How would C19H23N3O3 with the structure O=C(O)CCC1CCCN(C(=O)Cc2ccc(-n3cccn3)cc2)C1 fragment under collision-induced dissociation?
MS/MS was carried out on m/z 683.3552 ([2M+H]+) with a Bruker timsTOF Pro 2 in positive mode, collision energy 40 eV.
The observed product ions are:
```
140.1093 : 12
157.0763 : 2 C10H9N2+
158.1180 : 5 C8H16NO2+
185.0718 : 36 C11H9N2O+
342.1819 : 100 C19H24N3O3+
```
Collision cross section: 250.3
